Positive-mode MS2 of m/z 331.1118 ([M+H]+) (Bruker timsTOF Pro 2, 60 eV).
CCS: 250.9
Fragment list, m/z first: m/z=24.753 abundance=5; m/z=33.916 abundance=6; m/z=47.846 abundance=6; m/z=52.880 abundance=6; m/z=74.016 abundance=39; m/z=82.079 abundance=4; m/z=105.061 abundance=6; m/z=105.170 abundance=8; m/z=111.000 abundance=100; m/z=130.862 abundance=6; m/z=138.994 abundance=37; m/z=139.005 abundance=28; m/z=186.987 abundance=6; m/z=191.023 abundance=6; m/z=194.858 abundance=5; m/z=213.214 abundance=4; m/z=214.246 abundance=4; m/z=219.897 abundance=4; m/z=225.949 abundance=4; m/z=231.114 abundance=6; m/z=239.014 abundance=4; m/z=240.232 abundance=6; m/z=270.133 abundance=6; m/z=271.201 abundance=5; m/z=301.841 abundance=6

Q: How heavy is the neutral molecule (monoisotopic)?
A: 330.1038
Q: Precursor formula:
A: C17H19N2O3S+
Q: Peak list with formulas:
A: 231.114 C13H15N2O2+
Q: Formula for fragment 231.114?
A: C13H15N2O2+
Q: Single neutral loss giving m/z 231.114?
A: C4H4OS
Q: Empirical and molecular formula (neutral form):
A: C17H18N2O3S
Q: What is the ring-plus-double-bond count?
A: 10
Q: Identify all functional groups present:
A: amide; methoxy; benzene ring; thiophene
Q: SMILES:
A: COc1ccc(NC(=O)Cc2cccs2)c(C(=O)NC2CC2)c1
